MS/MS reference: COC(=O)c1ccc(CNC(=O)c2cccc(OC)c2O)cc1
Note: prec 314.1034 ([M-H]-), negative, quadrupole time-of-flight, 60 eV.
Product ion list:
major [>30%] at m/z 108.0217.
moderate [5-30%] at m/z 104.0507; 109.0299.
minor [<5%] at m/z 80.0261; 148.0388; 222.0550.
CCS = 181.4
